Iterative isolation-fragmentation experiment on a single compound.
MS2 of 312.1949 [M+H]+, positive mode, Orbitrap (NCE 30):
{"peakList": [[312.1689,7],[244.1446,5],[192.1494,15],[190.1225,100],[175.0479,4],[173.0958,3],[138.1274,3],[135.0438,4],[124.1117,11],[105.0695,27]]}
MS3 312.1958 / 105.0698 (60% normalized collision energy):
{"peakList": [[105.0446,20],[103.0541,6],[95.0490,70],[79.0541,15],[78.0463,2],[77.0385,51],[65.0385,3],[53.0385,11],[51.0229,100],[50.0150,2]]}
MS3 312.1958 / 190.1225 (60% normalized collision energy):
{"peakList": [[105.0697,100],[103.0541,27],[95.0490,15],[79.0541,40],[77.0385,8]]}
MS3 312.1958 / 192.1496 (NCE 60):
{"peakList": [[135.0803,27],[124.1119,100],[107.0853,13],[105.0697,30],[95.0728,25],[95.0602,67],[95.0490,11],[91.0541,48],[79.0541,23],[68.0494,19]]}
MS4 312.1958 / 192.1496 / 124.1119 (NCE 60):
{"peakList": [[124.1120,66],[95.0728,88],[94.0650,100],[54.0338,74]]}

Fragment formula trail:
C20H26NO2+, minus C12H17NO2 gives C8H9+
C20H26NO2+, minus C8H10O gives C12H16NO+
Q: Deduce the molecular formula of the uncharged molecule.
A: C20H25NO2
Q: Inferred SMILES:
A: Cc1ccc(OCCCC(=O)NCCc2ccccc2)c(C)c1
Q: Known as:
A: 4-(2,4-dimethylphenoxy)-N-(2-phenylethyl)butanamide
